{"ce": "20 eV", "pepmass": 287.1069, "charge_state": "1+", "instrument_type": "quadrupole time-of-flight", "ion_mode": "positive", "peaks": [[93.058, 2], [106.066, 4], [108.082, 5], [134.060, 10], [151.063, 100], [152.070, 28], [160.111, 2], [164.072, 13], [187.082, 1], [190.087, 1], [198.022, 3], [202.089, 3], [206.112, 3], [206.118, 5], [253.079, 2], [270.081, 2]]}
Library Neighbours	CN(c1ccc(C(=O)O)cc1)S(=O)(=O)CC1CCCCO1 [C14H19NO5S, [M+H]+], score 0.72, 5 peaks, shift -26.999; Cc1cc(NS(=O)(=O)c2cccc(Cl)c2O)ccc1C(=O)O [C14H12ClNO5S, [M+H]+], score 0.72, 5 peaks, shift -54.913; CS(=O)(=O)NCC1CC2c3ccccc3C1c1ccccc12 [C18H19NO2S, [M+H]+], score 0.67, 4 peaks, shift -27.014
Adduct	[M+NH4]+
Neutral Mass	269.0722
Formula	C12H15NO4S
Fragments	152.070 C8H10NO2+; 151.063 C8H9NO2+; 134.060 C8H8NO+; 108.082 C7H10N+; 106.066 C7H8N+
Smiles	C=CCCS(=O)(=O)Nc1cc(C)cc(C(=O)O)c1
